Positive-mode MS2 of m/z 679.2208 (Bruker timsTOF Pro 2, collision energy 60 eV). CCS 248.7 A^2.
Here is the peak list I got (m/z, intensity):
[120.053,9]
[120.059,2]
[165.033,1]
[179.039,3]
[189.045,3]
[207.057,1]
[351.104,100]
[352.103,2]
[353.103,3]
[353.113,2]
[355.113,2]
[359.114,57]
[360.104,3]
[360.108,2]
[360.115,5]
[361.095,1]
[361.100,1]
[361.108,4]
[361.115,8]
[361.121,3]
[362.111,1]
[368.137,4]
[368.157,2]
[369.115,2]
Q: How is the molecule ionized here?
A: [2M+Na]+
Q: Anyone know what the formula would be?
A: C14H15F3N4O2
Q: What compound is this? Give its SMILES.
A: COc1ccc(C(NC(=O)Nc2ccn(C)n2)C(F)(F)F)cc1
